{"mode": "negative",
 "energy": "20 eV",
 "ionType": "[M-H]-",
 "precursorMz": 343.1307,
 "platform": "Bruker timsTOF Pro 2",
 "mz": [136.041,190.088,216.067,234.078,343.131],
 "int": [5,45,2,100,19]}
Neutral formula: C18H20N2O5. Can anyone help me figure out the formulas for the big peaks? 234.078 C12H12NO4-, 190.088 C11H12NO2-, 136.041 C7H6NO2-. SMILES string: c1(COc2ccccc2C(=O)N2CCC(C(=O)O)C2)c(C)noc1C.
